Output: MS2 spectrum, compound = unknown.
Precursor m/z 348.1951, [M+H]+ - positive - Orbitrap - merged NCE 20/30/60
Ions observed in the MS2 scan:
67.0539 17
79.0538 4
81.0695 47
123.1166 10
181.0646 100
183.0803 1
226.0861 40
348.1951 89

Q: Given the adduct [M+H]+, what is the neutral mass? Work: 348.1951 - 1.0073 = 347.1878 Da.
17 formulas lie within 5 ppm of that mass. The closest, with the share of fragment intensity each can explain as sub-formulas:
C18H26ClN5 +0.4 ppm, 82%
C23H25NO2 -2.0 ppm, 100%
C16H22FN7O +2.4 ppm, 82%
C16H25N7S -4.0 ppm, 54%
C17H31Cl2N3 -4.8 ppm, 54%
Top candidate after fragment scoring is C23H25NO2 at -2.0 ppm with RDBE 12.
Assigned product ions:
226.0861 C14H12NO2+, loss of C9H14
181.0646 C13H9O+, loss of C10H17NO
123.1166 C9H15+, loss of C14H11NO2
81.0695 C6H9+, loss of C17H17NO2
79.0538 C6H7+, loss of C17H19NO2
67.0539 C5H7+, loss of C18H19NO2
In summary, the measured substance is C1C2CCC(C2)C1C(C)NC(=O)C1c2ccccc2Oc2ccccc21, of composition C23H25NO2.
